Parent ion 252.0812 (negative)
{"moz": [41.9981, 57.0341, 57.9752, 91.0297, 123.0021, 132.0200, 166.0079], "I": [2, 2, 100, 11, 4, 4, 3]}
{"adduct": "[M-H]-", "candidate_formulas": "C11H15N3O2S (-0.1 ppm), C10H17ClFNO3 (+1.5 ppm), C9H17FNO4P (+2.2 ppm), C6H16ClN7S (+3.3 ppm), C8H16FN3O3S (-4.6 ppm); 9 CHNOPSFCl formulas within 5 ppm", "formula": "C11H15N3O2S", "class": "Organoheterocyclic compounds > Pyrrolopyrimidines", "smiles": "CC(C)OCCn1c(=S)[nH]c(=O)c2[nH]ccc21", "name": "Verdiperstat", "instrument": "Orbitrap ID-X", "collision_energy": "60% (normalized)"}
